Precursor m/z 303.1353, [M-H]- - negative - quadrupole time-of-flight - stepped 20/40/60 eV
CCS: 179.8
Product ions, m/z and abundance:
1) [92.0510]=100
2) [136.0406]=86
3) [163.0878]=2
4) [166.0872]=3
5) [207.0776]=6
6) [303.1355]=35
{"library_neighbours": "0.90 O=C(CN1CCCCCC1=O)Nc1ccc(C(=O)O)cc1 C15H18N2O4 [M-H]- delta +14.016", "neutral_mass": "304.1423", "candidate_formulas": "C16H20N2O4 (+0.9 ppm), C16H20F4O (-8.1 ppm), C16H21ClN4 (-9.5 ppm); 29 CHNOPSFCl formulas within 10 ppm", "formula": "C16H20N2O4", "precursor_ion": "C16H19N2O4-", "smiles": "CC(NC(=O)C1CCCC1)C(=O)Nc1ccc(C(=O)O)cc1"}
